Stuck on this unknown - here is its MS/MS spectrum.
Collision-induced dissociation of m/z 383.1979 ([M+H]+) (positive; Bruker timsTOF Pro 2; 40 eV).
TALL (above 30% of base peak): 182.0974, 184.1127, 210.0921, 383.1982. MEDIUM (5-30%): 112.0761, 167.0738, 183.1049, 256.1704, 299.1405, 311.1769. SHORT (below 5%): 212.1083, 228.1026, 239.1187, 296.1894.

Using [M+H]+, the arithmetic 383.1979 - 1.0073 gives 382.1906 Da for M.
Searched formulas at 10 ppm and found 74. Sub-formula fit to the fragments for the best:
C22H26N2O4 +3.6 ppm, 100%
C12H25ClF2N10 -3.7 ppm, 91%
C12H24F2N8O4 +4.6 ppm, 97%
Formula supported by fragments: C22H26N2O4, +3.6 ppm, RDBE 11.
Identify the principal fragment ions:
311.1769 C19H23N2O2+, loss of C3H4O2
299.1405 C17H19N2O3+, loss of C5H8O
210.0921 C14H12NO+, loss of C8H15NO3
184.1127 C13H14N+, loss of C9H13NO4
183.1049 C13H13N+, loss of C9H14NO4
182.0974 C13H12N+, loss of C9H15NO4
167.0738 C12H9N+, loss of C10H18NO4
Conclusion: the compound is Cc1ccc2nc(C3CC3)cc(C(=O)N(CCC(=O)O)CC3CCCO3)c2c1, formula C22H26N2O4.
